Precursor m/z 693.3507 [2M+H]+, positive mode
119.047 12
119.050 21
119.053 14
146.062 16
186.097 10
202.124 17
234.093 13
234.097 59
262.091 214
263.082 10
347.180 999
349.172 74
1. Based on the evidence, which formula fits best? C19H26N2O2S
2. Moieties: amide, lactam, thioether, benzene ring, piperidine
3. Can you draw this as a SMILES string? O=C1NCCCCC1SCc1cccc(C(=O)N2CCCCC2)c1
4. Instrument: Bruker timsTOF Pro 2
5. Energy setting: 20/40/60 eV combined
6. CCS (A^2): 269.8
